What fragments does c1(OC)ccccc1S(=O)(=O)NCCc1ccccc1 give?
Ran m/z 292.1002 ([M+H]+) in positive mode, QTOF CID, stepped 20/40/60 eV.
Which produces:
77.039 ... 23.5 <C6H5+>
79.055 ... 11.2 <C6H7+>
103.055 ... 11.8 <C8H7+>
105.071 ... 100.0 <C8H9+>
171.012 ... 6.8 <C7H7O3S+>
